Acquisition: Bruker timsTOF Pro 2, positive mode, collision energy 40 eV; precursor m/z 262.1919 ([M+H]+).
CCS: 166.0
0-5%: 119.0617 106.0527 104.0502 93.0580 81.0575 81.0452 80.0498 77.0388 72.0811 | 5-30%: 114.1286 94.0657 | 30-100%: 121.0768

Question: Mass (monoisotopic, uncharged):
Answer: 261.1841
Question: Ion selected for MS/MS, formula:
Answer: C15H24N3O+
Question: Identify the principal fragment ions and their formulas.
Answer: 121.0768 C7H9N2+, 114.1286 C7H16N+, 94.0657 C6H8N+, 77.0388 C6H5+
Question: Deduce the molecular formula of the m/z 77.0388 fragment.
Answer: C6H5+
Question: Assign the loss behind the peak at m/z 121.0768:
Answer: C8H15NO
Question: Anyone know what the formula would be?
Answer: C15H23N3O
Question: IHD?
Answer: 6
Question: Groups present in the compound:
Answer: amide; pyrazole
Question: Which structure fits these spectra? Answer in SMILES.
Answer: CCC1(CC)CN(C(=O)C2CCc3cn[nH]c3C2)C1
